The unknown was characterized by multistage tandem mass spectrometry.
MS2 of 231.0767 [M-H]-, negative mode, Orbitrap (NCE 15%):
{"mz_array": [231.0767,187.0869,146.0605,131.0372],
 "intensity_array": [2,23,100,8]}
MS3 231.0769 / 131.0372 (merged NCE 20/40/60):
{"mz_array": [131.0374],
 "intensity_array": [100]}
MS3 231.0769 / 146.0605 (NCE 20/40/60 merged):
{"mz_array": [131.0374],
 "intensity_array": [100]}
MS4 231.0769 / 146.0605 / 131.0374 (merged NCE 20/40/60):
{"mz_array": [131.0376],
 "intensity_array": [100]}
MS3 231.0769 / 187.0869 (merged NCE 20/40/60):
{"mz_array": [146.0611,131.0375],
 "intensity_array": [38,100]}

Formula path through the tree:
C12H11N2O3-, minus CO2 gives C11H11N2O-
Q: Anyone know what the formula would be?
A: C12H12N2O3
Q: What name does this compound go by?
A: 1-(4-methoxyphenyl)-5-methyl-1H-pyrazole-3-carboxylic acid
Q: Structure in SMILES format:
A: COc1ccc(-n2nc(C(=O)O)cc2C)cc1
